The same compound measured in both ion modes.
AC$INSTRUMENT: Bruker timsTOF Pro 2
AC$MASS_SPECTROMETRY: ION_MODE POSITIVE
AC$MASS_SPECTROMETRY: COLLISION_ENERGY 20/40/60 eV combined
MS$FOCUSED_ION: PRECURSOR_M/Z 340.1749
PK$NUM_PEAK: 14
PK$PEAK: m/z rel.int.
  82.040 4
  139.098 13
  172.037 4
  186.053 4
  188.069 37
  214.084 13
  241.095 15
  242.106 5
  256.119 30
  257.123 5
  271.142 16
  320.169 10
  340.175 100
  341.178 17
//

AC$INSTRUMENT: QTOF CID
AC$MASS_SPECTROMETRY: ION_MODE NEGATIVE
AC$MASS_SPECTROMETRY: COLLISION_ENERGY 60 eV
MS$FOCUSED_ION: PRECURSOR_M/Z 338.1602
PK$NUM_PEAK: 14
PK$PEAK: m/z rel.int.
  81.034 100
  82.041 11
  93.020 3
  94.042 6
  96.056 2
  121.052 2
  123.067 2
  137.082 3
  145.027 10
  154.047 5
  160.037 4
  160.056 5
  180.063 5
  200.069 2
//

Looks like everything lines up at 339.1676 from 340.1749 as [M+H]+; 339.1675 from 338.1602 as [M-H]- neutral.
FORMULA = C16H20F3N5
FRAGMENTS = from the [M+H]+ precursor, 271.142 C14H18F3N2+; 256.119 C13H15F3N2+; 241.095 C12H12F3N2+; 188.069 C9H9F3N+; 139.098 C6H11N4+
SMILES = CC1CN(c2ccc(C(F)(F)F)cc2)CC(C)N1Cc1nc[nH]n1
NAME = 2,6-dimethyl-1-[(1H-1,2,4-triazol-3-yl)methyl]-4-[4-(trifluoromethyl)phenyl]piperazine
